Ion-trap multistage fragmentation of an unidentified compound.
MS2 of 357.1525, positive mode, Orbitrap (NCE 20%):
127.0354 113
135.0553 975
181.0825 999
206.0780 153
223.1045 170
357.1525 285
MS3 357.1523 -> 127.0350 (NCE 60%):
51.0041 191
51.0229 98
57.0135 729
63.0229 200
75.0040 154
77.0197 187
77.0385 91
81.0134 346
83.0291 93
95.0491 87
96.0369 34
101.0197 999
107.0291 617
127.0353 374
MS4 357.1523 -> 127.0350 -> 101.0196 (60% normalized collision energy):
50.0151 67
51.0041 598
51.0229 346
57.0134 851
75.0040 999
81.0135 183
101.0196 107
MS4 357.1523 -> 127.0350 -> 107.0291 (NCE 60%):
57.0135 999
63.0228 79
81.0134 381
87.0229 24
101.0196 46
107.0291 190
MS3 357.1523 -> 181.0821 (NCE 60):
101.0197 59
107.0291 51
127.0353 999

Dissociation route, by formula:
C19H19F2N4O+ -(C12H14N4O)-> C7H5F2+ -(C2H2)-> C5H3F2+
C19H19F2N4O+ -(C12H14N4O)-> C7H5F2+ -(FH)-> C7H4F+
C19H19F2N4O+ -(C8H8N4O)-> C11H11F2+
Note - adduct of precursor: [M+H]+. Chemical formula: C19H18F2N4O. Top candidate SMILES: Fc1ccc(C2(c3noc(CCc4cnccn4)n3)CCCC2)c(F)c1.
